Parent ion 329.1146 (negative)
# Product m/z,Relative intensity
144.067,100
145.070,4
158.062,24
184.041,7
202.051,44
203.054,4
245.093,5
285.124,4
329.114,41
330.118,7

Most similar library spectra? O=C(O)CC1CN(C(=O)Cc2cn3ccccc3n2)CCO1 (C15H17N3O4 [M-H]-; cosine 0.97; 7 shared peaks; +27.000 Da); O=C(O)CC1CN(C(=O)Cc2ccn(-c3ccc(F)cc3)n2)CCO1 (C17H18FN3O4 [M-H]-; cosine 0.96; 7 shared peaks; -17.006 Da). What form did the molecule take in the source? [M-H]-. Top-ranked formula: C17H18N2O5. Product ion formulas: 285.124 C16H17N2O3-, 245.093 C13H13N2O3-, 184.041 C11H6NO2-, 158.062 C10H8NO-, 144.067 C6H10NO3-. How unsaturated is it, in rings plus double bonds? 10. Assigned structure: O=C(O)CC1CN(C(=O)Cc2coc(-c3ccccc3)n2)CCO1. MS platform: Bruker timsTOF Pro 2. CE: 20 eV. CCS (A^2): 185.0.
